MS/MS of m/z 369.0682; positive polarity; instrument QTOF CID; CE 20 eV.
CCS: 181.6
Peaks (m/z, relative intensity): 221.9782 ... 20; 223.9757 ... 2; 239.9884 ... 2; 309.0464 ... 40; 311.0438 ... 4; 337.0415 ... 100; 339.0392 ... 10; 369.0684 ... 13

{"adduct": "[M+H]+", "neutral_mass": "368.0598", "precursor_ion": "C16H18ClN2O4S+", "neutral_losses": "CH4O (methanol) to 337.0415", "formula": "C16H17ClN2O4S", "rdbe": "9", "groups": "ester; amide; methoxy; benzene ring; thiazole; aryl chloride", "name": "methyl 2-{1-[2-(4-chlorophenyl)-1,3-thiazol-4-yl]-N-(2-methoxyethyl)formamido}acetate", "smiles": "COCCN(CC(=O)OC)C(=O)c1csc(-c2ccc(Cl)cc2)n1"}
